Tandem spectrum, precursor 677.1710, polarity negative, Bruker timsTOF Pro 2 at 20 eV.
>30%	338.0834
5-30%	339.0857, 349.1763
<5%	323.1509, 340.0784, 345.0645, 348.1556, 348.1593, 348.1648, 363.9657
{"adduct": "[2M-H]-", "formula": "C14H17N3O5S"}
